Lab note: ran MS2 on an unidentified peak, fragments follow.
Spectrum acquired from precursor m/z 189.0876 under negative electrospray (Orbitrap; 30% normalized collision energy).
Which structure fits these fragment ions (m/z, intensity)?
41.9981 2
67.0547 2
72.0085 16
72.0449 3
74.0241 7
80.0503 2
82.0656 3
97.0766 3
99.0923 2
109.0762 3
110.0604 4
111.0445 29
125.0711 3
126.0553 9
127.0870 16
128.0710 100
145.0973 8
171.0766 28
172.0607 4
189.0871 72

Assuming [M-H]-, what neutral mass results? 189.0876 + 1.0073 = 190.0949 Da.
Formula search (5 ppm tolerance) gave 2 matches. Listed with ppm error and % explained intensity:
C7H14N2O4 -2.5 ppm, 100%
C8H15FN2S +4.6 ppm, 5%
For C7H14N2O4, m/z 128.0710 corresponds to C6H10NO2-; C8H15FN2S offers no such fragment.
Given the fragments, C7H14N2O4 is the most plausible formula (-2.5 ppm; RDBE 2).
Sub-formulas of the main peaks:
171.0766 C7H11N2O3-, loss of water (H2O)
128.0710 C6H10NO2-, loss of CH3NO2
127.0870 C6H11N2O-, loss of CH2O3
111.0445 C6H7O2-, loss of CH6N2O2
72.0085 C2H2NO2-, loss of C5H11NO2
Assigned: 2,6-Diaminopimelic acid / C7H14N2O4 / NC(CCCC(N)C(=O)O)C(=O)O
Pathway, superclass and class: Amino acids and Peptides / Small peptides / Aminoacids
